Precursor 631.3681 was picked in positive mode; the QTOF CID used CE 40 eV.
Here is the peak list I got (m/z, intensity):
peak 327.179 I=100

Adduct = [2M+Na]+
Formula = C16H24N4O2
Rdbe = 7
